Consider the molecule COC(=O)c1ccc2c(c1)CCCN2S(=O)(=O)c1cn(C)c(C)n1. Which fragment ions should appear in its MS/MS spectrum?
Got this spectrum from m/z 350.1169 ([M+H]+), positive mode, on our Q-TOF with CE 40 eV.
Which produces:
<pre>
- m/z 97.077 (I 2) (C5H9N2+)
- m/z 131.072 (I 2)
- m/z 132.082 (I 11) (C9H10N+)
- m/z 160.077 (I 65) (C10H10NO+)
- m/z 176.071 (I 3) (C10H10NO2+)
- m/z 190.087 (I 28) (C11H12NO2+)
- m/z 191.095 (I 100) (C11H13NO2+)
- m/z 318.091 (I 2) (C15H16N3O3S+)
</pre>
CCS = 179.8
